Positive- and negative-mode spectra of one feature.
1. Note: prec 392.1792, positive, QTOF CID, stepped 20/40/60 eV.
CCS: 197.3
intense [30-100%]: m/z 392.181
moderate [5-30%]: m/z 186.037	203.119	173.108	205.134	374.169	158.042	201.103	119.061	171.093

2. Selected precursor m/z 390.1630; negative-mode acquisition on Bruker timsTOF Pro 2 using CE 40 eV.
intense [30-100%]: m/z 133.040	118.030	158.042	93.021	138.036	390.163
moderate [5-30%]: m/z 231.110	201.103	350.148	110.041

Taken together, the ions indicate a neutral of 391.1719 from 392.1792 as [M+H]+, 391.1703 from 390.1630 as [M-H]-.
So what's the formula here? C20H23F2N3O3. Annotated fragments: from the [M+H]+ precursor, 374.169 C20H22F2N3O2+, 186.037 C8H6F2NO2+, 158.042 C7H6F2NO+. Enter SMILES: O=C(Nc1ccccc1N1CCC(CO)CC1)c1ccnc(OCC(F)F)c1.
